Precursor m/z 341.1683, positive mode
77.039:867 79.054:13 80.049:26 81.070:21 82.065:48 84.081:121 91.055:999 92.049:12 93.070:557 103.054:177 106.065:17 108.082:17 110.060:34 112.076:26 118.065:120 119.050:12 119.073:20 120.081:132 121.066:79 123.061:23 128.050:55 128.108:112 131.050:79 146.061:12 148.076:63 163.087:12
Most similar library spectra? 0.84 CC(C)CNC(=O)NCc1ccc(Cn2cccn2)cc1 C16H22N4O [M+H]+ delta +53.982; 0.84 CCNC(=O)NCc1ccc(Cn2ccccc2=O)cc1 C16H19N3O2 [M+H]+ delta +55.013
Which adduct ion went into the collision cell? [M+H]+
Formula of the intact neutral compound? C17H22F2N2O3
Which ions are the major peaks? 120.081 C8H10N+, 103.054 C8H7+, 93.070 C7H9+, 91.055 C7H7+, 77.039 C6H5+
Characteristic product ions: 91.055 = benzyl/tropylium, 84.081 = tetrahydropyridinium (piperidine type), 77.039 = phenyl
Assigned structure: O=C(NCCc1ccccc1OC(F)F)N1C2CCC1CC(O)C2
Instrument: Bruker timsTOF Pro 2
CE: 60 eV
